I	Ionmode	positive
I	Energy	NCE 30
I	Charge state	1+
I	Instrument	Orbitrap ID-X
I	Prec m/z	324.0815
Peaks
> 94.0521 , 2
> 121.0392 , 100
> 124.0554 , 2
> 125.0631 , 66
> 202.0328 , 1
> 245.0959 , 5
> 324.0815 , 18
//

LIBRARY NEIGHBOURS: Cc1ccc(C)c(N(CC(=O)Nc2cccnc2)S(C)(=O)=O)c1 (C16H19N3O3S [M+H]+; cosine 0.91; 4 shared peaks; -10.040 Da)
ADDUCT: [M+H]+
FORMULA: C14H14FN3O3S
SMILES: N(C(=O)CN(c1cccc(F)c1)S(C)(=O)=O)c1cccnc1
